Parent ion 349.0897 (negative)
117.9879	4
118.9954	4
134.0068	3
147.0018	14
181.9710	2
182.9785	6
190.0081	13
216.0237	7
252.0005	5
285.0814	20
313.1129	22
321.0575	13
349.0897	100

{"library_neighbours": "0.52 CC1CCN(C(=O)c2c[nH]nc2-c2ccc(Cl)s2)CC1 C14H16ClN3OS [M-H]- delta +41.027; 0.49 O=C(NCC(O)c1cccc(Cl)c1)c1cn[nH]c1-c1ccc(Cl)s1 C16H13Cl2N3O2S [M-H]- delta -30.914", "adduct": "[M-H]-", "formula": "C16H19ClN4OS", "rdbe": "9", "smiles": "CC1CC(NC(=O)c2c[nH]nc2-c2ccc(Cl)s2)CN1C1CC1", "instrument": "Bruker timsTOF Pro 2", "collision_energy": "stepped 20/40/60 eV", "ccs": "189.1"}
